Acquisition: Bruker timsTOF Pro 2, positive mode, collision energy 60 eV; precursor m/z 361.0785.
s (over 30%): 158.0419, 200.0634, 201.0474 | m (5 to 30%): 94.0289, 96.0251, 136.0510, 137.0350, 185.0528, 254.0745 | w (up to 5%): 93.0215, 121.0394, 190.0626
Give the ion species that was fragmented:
[M+H]+
Q: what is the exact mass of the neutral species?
360.0704
Which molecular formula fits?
C13H14F2N4O4S
RDB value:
8
Structure, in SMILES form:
O=S1(=O)C(c2nc(-c3cc(OCC(F)F)ccn3)no2)CCN1C
